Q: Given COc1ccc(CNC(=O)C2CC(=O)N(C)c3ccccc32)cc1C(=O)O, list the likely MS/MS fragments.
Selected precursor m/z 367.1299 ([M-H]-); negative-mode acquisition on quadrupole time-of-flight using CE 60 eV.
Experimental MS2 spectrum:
103.055 9 C8H7-
116.050 6 C8H6N-
128.050 12 C9H6N-
130.066 100 C9H8N-
132.082 10 C9H10N-
158.061 63 C10H8NO-
160.076 16 C10H10NO-
203.084 6 C11H11N2O2-
Ion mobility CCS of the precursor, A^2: 182.6
